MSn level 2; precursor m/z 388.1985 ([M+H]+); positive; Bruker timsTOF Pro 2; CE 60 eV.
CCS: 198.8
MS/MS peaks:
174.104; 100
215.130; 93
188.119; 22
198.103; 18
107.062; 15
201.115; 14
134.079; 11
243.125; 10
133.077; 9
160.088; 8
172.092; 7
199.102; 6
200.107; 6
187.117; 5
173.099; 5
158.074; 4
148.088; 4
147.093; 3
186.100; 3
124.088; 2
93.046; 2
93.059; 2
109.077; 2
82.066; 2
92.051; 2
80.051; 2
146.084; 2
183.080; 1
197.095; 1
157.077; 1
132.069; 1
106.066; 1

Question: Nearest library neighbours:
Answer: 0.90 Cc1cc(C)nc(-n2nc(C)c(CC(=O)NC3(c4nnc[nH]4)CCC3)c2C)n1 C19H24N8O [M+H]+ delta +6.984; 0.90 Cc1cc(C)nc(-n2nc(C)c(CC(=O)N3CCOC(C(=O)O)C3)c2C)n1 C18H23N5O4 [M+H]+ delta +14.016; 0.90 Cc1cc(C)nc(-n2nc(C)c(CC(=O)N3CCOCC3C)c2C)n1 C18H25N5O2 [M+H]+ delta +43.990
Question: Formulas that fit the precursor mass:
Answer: C10H27FN9O4P (+1.2 ppm), C19H25N5O4 (+1.5 ppm), C17H22FN9O (-4.9 ppm), C17H32F3NOS2 (+9.0 ppm); 71 CHNOPSFCl formulas within 10 ppm
Question: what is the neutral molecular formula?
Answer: C19H25N5O4
Question: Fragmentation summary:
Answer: 243.125 C13H15N4O+, 201.115 C11H13N4+, 199.102 C11H11N4+, 198.103 C12H12N3+, 188.119 C11H14N3+, 174.104 C10H12N3+, 160.088 C9H10N3+, 107.062 C6H7N2+
Question: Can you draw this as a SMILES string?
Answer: Cc1cc(C)nc(-n2nc(C)c(CC(=O)N3CCOC(CC(=O)O)C3)c2C)n1
